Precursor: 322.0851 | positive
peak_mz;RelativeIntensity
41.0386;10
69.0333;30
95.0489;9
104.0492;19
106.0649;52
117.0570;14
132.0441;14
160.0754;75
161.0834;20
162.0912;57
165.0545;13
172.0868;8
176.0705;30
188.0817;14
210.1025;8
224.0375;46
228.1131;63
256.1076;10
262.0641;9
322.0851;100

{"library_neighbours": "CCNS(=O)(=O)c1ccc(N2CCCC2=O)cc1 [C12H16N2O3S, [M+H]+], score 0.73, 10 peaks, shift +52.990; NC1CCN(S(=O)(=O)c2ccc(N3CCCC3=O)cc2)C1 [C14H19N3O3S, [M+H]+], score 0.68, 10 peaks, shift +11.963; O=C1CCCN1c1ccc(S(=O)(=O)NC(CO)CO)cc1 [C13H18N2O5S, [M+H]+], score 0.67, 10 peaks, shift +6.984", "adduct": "[M+H]+", "candidate_formulas": "C14H15N3O4S (-1.6 ppm), C9H15F4N3O3S (+2.5 ppm), C15H16NO5P (+3.8 ppm), C18H7N7 (+4.8 ppm); 35 CHNOPSFCl formulas within 5 ppm", "formula": "C14H15N3O4S", "groups": "lactam, sulfonamide, benzene ring", "smiles": "N1(c2ccc(S(=O)(=O)Nc3cc(C)on3)cc2)CCCC1=O", "name": "N-(5-methyl-1,2-oxazol-3-yl)-4-(2-oxopyrrolidin-1-yl)benzenesulfonamide", "instrument": "Orbitrap ID-X, MSn scans merged into one pseudo-MS2", "collision_energy": "NCE 20/30/40/60 merged"}
